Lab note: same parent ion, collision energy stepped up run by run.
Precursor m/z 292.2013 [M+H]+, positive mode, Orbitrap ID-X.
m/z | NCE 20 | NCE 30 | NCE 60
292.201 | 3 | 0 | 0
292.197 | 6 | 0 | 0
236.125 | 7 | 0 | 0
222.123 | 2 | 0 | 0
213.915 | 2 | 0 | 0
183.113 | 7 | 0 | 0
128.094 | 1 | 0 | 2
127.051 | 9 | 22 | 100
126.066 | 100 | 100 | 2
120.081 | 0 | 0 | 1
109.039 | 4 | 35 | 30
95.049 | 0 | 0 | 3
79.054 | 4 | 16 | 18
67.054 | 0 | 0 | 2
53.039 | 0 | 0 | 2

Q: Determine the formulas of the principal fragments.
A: 126.066 C5H8N3O+, 109.039 C5H5N2O+, 79.054 C6H7+
Q: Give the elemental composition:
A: C16H25N3O2
Q: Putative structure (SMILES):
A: CCC(CC)n1nc(C)cc1C(=O)NC1C=CC(CO)C1
